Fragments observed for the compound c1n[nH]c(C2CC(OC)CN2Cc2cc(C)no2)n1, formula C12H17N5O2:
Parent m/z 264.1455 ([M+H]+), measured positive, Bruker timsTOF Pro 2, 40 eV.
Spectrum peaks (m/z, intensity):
80.0506 13 C5H6N+
82.0299 4 C4H4NO+
86.0610 13 C4H8NO+
92.0506 4 C6H6N+
94.0662 7 C6H8N+
96.0458 100 C5H6NO+
108.0820 4
118.0664 3
119.0488 6
120.0567 16 C6H6N3+
122.0720 4 C6H8N3+
135.0675 3 C6H7N4+
135.0928 15 C8H11N2+
148.0641 3 C6H6N5+
149.0830 7 C7H9N4+
163.0877 69 C9H11N2O+
181.1093 18 C8H13N4O+
195.1139 25 C10H15N2O2+
